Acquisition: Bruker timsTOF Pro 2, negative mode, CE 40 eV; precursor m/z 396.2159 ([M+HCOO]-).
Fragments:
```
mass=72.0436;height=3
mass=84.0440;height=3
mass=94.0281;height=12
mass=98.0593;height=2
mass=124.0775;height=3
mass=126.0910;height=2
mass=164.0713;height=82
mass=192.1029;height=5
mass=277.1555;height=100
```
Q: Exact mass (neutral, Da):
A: 351.2158
Q: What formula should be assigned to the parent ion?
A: C19H30N3O6-
Q: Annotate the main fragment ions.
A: 277.1555 C15H21N2O3-; 192.1029 C11H14NO2-; 164.0713 C9H10NO2-; 94.0281 C5H4NO-
Q: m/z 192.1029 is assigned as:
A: C11H14NO2-
Q: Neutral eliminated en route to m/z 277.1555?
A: C4H9NO3
Q: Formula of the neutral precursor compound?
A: C18H29N3O4
Q: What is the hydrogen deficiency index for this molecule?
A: 6
Q: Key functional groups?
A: amide; alcohol; piperidine
Q: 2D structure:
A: CNC(=O)CC1(O)CCCN(C(=O)CCc2ncc(C(C)(C)C)o2)C1
Q: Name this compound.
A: 2-{1-[3-(5-tert-butyl-1,3-oxazol-2-yl)propanoyl]-3-hydroxypiperidin-3-yl}-N-methylacetamide
